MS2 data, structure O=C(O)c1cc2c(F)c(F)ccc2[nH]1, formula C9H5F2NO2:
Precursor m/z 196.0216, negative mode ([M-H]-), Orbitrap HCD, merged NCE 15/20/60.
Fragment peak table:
Large (over 30%):
152.0313
Medium (5 to 30%):
112.0189,132.0251,196.0209
